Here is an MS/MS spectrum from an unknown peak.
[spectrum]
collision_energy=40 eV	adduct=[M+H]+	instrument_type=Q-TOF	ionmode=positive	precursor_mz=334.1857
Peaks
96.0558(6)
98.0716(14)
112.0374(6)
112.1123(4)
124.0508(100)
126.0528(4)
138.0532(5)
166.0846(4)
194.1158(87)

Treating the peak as [M+H]+ leaves a neutral of 334.1857 - 1.0073 = 333.1784 Da.
formula_candidates=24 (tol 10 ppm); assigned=C14H22F3N5O; error=+2.3 ppm; rdbe=5
My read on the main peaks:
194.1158 C9H15F3N+, loss of C5H8N4O
124.0508 C5H6N3O+, loss of C9H17F3N2
112.0374 C3H5F3N+, loss of C11H18N4O
98.0716 C4H8N3+, loss of C10H15F3N2O
96.0558 C4H6N3+, loss of C10H17F3N2O
Identified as 3-(1-methyl-1H-pyrazol-3-yl)-1-{2-[1-(2,2,2-trifluoroethyl)piperidin-4-yl]ethyl}urea (C14H22F3N5O); SMILES: Cn1ccc(NC(=O)NCCC2CCN(CC(F)(F)F)CC2)n1
